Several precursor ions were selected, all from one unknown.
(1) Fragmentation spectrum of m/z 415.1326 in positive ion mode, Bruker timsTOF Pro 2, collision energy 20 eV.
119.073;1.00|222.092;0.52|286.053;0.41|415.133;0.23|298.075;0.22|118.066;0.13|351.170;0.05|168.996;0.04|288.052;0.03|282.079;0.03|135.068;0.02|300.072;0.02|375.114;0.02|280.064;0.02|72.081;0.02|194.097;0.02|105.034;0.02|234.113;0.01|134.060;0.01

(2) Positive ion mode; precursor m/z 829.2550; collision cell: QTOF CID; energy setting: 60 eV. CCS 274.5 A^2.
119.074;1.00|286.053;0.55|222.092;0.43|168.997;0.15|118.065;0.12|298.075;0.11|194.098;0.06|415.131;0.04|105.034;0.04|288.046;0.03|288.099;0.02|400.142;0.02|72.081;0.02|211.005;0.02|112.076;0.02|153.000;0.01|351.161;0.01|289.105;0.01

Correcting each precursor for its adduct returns 414.1253 from 415.1326 as [M+H]+, 414.1239 from 829.2550 as [2M+H]+.
{"formula": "C21H22N2O5S", "fragments": "from the [M+H]+ precursor, 298.075 C13H16NO5S+, 286.053 C15H12NO3S+, 168.996 C7H5O3S+, 119.073 C8H9N+, 118.066 C8H8N+", "smiles": "O=C(OCC(=O)N1CCCC1)c1cccc(S(=O)(=O)N2CCc3ccccc32)c1"}
